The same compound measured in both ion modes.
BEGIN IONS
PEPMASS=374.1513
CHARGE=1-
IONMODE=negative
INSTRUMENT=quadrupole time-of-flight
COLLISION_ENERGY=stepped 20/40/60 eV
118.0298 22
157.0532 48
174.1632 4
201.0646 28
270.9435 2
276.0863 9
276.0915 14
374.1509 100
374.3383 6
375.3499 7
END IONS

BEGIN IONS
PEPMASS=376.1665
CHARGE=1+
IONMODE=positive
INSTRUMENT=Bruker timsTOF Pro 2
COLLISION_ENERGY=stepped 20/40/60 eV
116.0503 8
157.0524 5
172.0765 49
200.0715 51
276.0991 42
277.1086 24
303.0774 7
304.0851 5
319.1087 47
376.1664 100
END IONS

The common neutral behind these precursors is 375.1586 from 374.1513 as [M-H]-; 375.1592 from 376.1665 as [M+H]+.
1. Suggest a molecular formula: C22H21N3O3
2. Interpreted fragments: from the [M+H]+ precursor, 319.1087 C19H15N2O3+; 303.0774 C18H11N2O3+; 200.0715 C12H10NO2+; 172.0765 C11H10NO+; 116.0503 C8H6N+
3. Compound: N-[3-(cyclopropylcarbamoyl)phenyl]-6-methoxy-2-methylquinoline-3-carboxamide
4. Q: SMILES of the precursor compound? COc1ccc2nc(C)c(C(=O)Nc3cccc(C(=O)NC4CC4)c3)cc2c1
